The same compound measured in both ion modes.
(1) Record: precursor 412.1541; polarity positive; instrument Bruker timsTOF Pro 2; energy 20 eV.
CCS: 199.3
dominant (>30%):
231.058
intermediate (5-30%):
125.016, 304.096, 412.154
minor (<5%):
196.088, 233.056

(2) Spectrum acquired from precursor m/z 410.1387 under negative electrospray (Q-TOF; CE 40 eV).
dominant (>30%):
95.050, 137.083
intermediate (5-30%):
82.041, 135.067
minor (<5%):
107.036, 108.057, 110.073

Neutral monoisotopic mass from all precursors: 411.1468 from 412.1541 as [M+H]+; 411.1460 from 410.1387 as [M-H]-.
formula	C21H22ClN5O2
fragments	from the [M+H]+ precursor, 304.096 C14H15ClN5O+; 231.058 C14H12ClO+; 125.016 C7H6Cl+
smiles	COc1ccccc1C(NC(=O)N1CCn2nc(C)nc2C1)c1ccccc1Cl
